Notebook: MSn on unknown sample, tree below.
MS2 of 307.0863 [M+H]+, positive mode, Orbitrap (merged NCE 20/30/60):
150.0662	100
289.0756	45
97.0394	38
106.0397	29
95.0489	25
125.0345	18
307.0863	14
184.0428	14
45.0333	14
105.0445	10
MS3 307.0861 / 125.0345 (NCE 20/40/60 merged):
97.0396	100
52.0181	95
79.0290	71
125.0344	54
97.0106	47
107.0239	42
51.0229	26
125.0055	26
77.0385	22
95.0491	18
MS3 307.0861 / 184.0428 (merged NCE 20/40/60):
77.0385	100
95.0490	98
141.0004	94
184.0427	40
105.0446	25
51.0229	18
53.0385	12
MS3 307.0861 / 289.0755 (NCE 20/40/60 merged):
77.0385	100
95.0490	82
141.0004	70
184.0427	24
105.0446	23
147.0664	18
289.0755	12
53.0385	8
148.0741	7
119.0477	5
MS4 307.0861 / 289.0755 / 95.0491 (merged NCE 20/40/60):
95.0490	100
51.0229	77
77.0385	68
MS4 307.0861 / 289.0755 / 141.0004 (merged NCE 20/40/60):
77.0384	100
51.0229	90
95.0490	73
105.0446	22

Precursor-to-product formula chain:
C13H15N4O3S+, minus C5H5N3O gives C8H10NO2S+
C13H15N4O3S+, minus H2O gives C13H13N4O2S+, minus C7H8N4 gives C6H5O2S+
{"formula": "C13H14N4O3S", "smiles": "O=C(NCCNS(=O)(=O)c1ccccc1)c1cnccn1"}
